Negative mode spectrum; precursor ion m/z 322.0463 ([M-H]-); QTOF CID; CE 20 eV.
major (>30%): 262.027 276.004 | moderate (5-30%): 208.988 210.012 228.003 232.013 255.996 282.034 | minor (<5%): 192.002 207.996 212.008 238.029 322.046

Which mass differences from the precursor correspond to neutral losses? C2H6O (ethanol) to 276.004
What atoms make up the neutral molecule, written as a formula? C13H13ClF3NO3
Structure, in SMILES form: CCOC(=O)C(NC(=O)CC(F)(F)F)c1ccc(Cl)cc1
